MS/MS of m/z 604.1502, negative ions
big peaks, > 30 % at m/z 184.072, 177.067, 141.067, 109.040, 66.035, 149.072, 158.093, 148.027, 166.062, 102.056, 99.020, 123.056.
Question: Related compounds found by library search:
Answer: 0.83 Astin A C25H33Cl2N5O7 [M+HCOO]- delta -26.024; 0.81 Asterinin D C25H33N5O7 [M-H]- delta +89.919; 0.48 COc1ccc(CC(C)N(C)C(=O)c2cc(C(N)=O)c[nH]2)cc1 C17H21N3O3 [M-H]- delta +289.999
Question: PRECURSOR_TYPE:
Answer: [M+Cl]-
Question: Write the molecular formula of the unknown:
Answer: C25H33Cl2N5O6
Question: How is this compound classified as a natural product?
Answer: Amino acids and Peptides > Oligopeptides
Question: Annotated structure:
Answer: C(C)C1NC(=O)CC(c2ccccc2)NC(=O)C(CO)NC(=O)C(CC)NC(=O)C2C(Cl)C(Cl)CN2C1=O
Question: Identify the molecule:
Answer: actinc
Question: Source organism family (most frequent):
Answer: Asteraceae
Question: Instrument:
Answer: Orbitrap ID-X
Question: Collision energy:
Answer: 60% (normalized)
